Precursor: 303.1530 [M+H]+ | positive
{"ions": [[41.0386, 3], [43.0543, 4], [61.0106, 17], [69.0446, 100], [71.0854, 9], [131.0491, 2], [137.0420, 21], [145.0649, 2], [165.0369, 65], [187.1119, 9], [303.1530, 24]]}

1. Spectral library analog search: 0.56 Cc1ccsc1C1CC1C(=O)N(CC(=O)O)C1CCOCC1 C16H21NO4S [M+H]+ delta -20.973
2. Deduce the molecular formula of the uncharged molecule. C17H22N2OS
3. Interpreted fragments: 187.1119 C13H15O+; 165.0369 C9H9OS+; 137.0420 C8H9S+; 71.0854 C5H11+; 69.0446 C3H5N2+; 43.0543 C3H7+
4. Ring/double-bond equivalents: 8
5. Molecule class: Benzenoids > Phenol ethers
6. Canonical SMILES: CCCCCOc1ccccc1C(=CSC)n1ccnc1
7. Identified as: Neticonazole
8. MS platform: Orbitrap ID-X
9. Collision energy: 20% (normalized)
